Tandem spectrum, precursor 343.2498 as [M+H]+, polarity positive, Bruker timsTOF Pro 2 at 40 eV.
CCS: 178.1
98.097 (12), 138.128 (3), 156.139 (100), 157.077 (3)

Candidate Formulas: C20H30N4O (+1.6 ppm), C14H32F2N4O3 (-5.0 ppm), C15H30F4N4 (+5.4 ppm), C17H34N4OS (-8.2 ppm), C20H35FOS (+9.5 ppm); 14 CHNOPSFCl formulas within 10 ppm
Formula: C20H30N4O
Fragments: 157.077 C10H9N2+; 156.139 C9H18NO+; 98.097 C6H12N+
Smiles: Cc1nc2ccccc2nc1CN(C)CC1CCN(CC(C)O)CC1
